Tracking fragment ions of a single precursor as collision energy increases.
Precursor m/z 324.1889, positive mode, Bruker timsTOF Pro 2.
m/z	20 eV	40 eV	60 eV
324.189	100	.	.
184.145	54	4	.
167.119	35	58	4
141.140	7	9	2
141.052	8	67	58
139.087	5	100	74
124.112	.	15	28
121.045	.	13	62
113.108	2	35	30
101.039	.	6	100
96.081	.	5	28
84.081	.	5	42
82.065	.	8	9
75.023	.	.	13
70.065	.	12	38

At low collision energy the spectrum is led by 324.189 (C17H24F2N3O+); at high energy, 101.039 (C8H5+) takes over.
{"adduct": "[M+H]+", "fragments": "184.145 C9H18N3O+, 167.119 C9H15N2O+, 141.052 C8H7F2+, 139.087 C7H11N2O+, 124.112 C8H14N+, 121.045 C8H6F+, 113.108 C6H13N2+, 101.039 C8H5+", "formula": "C17H23F2N3O", "smiles": "CC(NC(=O)N1CCC(N2CCCC2)C1)c1ccc(F)cc1F"}
